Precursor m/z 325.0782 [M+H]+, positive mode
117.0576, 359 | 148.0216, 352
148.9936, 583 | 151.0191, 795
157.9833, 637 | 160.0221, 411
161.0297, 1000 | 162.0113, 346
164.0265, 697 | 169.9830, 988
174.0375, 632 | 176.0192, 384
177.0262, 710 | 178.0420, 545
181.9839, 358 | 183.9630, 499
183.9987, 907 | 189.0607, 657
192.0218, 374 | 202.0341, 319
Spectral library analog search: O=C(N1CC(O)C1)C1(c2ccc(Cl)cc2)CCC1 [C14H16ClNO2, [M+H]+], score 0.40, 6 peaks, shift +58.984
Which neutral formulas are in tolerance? C12H18ClFN2O3S (-0.4 ppm), C13H16N4O2S2 (-1.7 ppm), C15H17ClN2O2S (+3.1 ppm), C16H15F2O3P (-5.4 ppm); 95 CHNOPSFCl formulas within 10 ppm
Empirical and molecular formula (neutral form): C15H17ClN2O2S
Which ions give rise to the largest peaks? 183.9987 C8H7ClNS+, 169.9830 C7H5ClNS+, 161.0297 C9H7NS+
Count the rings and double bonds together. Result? 8
SMILES: CC(=O)N1CC(C(=O)N2CCCSc3ccc(Cl)cc32)C1
Instrument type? Bruker timsTOF Pro 2
Energy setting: 60 eV
Collision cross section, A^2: 178.7
